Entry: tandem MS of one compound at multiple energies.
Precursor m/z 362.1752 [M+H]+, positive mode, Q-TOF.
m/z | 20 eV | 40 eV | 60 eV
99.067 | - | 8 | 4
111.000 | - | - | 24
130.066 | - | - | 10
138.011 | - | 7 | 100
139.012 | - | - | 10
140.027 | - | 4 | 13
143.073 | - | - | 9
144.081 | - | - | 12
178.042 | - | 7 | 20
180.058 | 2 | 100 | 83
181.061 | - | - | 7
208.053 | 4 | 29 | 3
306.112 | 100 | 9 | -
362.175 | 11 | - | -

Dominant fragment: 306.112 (C14H17ClN5O+) at low energy, 138.011 (C7H5ClN+) at high energy.
- Label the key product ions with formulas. 306.112 C14H17ClN5O+, 208.053 C11H11ClNO+, 180.058 C10H11ClN+, 178.042 C10H9ClN+, 144.081 C10H10N+, 140.027 C7H7ClN+, 138.011 C7H5ClN+, 111.000 C6H4Cl+
- Formula: C18H24ClN5O
- Molecular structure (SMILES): CC(C)(C)n1ncnc1CNC(=O)C1CCN(c2ccccc2Cl)C1
